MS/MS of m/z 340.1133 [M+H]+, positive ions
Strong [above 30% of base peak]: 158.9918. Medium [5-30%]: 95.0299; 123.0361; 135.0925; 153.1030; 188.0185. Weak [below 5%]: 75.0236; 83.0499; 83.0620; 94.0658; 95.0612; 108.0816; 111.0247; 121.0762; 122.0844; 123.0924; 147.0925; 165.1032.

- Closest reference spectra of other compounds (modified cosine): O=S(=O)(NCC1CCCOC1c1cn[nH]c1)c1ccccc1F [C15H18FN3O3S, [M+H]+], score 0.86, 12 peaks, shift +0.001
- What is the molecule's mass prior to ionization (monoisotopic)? 339.1053
- From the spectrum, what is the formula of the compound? C15H18FN3O3S
- Assigned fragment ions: 188.0185 C7H7FNO2S+; 158.9918 C6H4FO2S+; 95.0299 C6H4F+; 83.0499 C5H7O+
- What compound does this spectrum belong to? rac-2-fluoro-N-{[(2R,3S)-2-(1-methyl-1H-pyrazol-4-yl)oxolan-3-yl]methyl}benzene-1-sulfonamide
- Translate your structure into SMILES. Cn1cc(C2OCCC2CNS(=O)(=O)c2ccccc2F)cn1
- MS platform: Bruker timsTOF Pro 2
- Energy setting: 40 eV
- CCS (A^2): 174.5
